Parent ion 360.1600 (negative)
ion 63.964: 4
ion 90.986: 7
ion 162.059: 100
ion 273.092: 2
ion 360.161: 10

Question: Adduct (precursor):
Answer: [M-H]-
Question: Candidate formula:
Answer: C15H27N3O5S
Question: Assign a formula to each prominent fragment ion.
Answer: 162.059 C6H12NO2S-, 90.986 C2H3O2S-, 63.964 O2S-
Question: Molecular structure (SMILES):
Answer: CCC(NC(=O)N1CCS(=O)(=O)CCC1C)C(=O)N1CCOCC1
Question: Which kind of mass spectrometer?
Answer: Bruker timsTOF Pro 2
Question: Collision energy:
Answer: 20/40/60 eV combined
Question: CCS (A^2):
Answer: 181.8
